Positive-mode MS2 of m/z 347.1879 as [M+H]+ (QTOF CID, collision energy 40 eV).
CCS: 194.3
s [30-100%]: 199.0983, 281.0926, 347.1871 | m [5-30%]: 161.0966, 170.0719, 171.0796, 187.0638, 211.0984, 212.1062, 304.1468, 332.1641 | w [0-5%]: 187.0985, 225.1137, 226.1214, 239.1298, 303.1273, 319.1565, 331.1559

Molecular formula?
C21H22N4O
Tentative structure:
COc1ccc(C2CCN(c3cc(C)nc(-c4ccncc4)n3)C2)cc1
